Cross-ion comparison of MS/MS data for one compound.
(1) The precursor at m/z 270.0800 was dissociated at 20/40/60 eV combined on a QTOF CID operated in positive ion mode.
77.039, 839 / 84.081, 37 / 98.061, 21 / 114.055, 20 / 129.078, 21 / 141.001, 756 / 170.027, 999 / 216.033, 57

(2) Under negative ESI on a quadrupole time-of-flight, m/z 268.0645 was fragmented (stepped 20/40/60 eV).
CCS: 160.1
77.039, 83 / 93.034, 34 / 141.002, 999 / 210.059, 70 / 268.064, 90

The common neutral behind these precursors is 269.0727 from 270.0800 as [M+H]+, 269.0718 from 268.0645 as [M-H]-.
{"formula": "C12H15NO4S", "fragments": "from the [M+H]+ precursor, 216.033 C8H10NO4S+, 170.027 C7H8NO2S+, 141.001 C6H5O2S+, 84.081 C5H10N+, 77.039 C6H5+", "smiles": "O=C(O)CN(CC1CC1)S(=O)(=O)c1ccccc1", "name": "2-[N-(cyclopropylmethyl)benzenesulfonamido]acetic acid"}
